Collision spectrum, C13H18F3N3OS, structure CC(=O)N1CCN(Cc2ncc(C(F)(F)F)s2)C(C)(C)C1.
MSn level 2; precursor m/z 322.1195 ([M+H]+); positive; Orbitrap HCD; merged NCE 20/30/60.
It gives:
55.054 7 C4H7+
56.049 5 C3H6N+
86.060 5 C4H8NO+
98.096 29 C6H12N+
127.123 4 C7H15N2+
140.107 100 C8H14NO+
165.994 4 C5H3F3NS+
169.134 62 C9H17N2O+
184.004 18
209.036 4 C7H8F3N2S+
251.046 32 C9H10F3N2OS+
322.119 38 C13H19F3N3OS+
